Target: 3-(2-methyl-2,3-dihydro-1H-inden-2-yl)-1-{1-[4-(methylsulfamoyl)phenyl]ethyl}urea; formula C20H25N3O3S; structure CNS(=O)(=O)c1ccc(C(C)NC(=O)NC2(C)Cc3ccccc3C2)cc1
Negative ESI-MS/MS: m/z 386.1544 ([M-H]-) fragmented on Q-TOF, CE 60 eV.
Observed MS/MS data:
92.9965 | 0.03; 93.9951 | 0.08; 103.0554 | 0.20; 132.0829 | 1.00; 147.0577 | 0.13; 149.1101 | 0.32; 170.0330 | 0.08; 196.0404 | 0.07; 197.0385 | 0.10; 213.0696 | 0.02
Collision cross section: 191.8
